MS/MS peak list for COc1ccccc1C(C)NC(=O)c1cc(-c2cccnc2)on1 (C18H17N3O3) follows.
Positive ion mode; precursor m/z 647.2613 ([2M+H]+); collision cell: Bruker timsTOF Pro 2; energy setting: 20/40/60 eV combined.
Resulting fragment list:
[105.070]=2[C8H9+] [135.081]=34[C9H11O+] [147.056]=82[C8H7N2O+] [216.077]=5[C11H10N3O2+] [324.134]=100[C18H18N3O3+]
CCS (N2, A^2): 274.2
